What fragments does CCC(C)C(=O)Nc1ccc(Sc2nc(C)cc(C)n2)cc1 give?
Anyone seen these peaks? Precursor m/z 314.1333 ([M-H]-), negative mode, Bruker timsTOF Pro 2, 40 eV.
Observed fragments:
123.016,3.7
150.002,100.0
196.087,2.4
207.072,3.5
208.081,5.9
229.067,4.0
230.077,40.8
282.161,7.7
